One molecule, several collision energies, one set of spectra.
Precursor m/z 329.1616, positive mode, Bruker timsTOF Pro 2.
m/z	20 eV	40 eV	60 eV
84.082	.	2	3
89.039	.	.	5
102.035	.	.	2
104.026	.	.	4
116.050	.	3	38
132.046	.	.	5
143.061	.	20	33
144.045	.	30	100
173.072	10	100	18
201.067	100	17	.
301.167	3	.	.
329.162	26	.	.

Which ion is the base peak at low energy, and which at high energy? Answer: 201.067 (C11H9N2O2+) and 144.045 (C9H6NO+), respectively.
Adduct: [M+H]+
Fragments: 201.067 C11H9N2O2+; 173.072 C10H9N2O+; 144.045 C9H6NO+; 143.061 C9H7N2+; 116.050 C8H6N+
Formula: C17H20N4O3
Smiles: Cc1nc2ccccc2c(=O)n1CC(=O)N1CCCNC(=O)C1C
